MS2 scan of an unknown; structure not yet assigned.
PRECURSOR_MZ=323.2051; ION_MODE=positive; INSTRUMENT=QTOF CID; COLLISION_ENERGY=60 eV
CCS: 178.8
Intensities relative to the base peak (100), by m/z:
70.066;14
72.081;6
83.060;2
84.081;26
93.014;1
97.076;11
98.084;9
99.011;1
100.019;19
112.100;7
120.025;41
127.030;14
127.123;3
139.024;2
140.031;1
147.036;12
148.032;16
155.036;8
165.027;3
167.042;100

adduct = [M+H]+
neutral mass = 322.1969
precursor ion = C17H25F2N4+
fragments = 167.042 C8H5F2N2+, 127.030 C8H3N2+, 120.025 C7H3FN+, 100.019 C7H2N+, 84.081 C5H10N+
formula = C17H24F2N4
rdbe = 7
groups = tertiary amine; aniline nitrogen; nitrile; benzene ring; piperazine; aryl fluoride
smiles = CCN1CCN(CC(C)CNc2c(F)cc(C#N)cc2F)CC1
name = 4-({2-[(4-ethylpiperazin-1-yl)methyl]propyl}amino)-3,5-difluorobenzonitrile
